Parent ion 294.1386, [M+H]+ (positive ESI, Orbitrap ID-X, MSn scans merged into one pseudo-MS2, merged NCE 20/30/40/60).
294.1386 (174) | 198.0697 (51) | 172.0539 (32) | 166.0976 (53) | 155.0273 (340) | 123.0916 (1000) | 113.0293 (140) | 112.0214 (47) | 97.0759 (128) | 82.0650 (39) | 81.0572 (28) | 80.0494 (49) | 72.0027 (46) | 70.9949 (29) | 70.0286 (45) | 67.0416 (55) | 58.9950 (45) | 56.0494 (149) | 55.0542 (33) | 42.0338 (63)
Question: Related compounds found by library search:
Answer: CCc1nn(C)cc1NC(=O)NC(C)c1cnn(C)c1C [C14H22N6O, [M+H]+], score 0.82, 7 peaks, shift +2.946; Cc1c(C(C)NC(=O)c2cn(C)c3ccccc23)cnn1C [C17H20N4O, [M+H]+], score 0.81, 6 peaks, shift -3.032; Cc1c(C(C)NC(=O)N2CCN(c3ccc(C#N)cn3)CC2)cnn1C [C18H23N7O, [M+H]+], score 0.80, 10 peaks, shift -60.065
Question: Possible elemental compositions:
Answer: C14H25Cl2NO (0.0 ppm), C7H18F3N5O4 (+0.8 ppm), C13H19N5OS (+1.0 ppm), C10H20FN5O2S (-2.9 ppm), C8H14F3N9 (-3.8 ppm); 11 CHNOPSFCl formulas within 5 ppm
Question: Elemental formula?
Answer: C13H19N5OS
Question: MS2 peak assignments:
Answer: 155.0273 C6H7N2OS+, 123.0916 C7H11N2+, 113.0293 C5H7NS+, 97.0759 C5H9N2+, 56.0494 C3H6N+
Question: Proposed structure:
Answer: Cc1ncc(CNC(=O)NC(C)c2cnn(C)c2C)s1
